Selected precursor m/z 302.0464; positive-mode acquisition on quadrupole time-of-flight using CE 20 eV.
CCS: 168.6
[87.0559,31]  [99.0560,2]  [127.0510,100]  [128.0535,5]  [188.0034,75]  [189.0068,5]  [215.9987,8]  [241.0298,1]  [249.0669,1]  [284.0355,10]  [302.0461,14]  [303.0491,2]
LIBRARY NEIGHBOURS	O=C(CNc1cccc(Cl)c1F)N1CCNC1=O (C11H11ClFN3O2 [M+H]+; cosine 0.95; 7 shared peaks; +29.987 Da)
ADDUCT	[M+H]+
FORMULA	C12H13Cl2N3O2
FRAGMENTS	188.0034 C8H8Cl2N+; 127.0510 C5H7N2O2+; 87.0559 C3H7N2O+
GROUPS	amide; imide; aniline nitrogen; urea; benzene ring; aryl chloride
NAME	1-{2-[(3,5-dichloro-4-methylphenyl)amino]acetyl}imidazolidin-2-one
SMILES	C1CN(C(=O)CNc2cc(Cl)c(C)c(Cl)c2)C(=O)N1
